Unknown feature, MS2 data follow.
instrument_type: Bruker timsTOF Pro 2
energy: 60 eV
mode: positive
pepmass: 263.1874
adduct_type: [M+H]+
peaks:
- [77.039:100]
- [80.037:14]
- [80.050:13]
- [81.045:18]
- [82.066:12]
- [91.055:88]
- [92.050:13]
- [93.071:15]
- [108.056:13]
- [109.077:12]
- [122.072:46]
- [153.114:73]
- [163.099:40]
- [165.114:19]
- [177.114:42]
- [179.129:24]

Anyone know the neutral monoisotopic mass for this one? 262.1794
Elemental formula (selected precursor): C14H23N4O+
Identify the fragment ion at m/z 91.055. C7H7+
Which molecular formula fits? C14H22N4O
How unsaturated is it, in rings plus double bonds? 6
Give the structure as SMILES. CCc1nnc(N2C3CCC2CC(O)C3)nc1CC
Assigned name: 8-(5,6-diethyl-1,2,4-triazin-3-yl)-8-azabicyclo[3.2.1]octan-3-ol
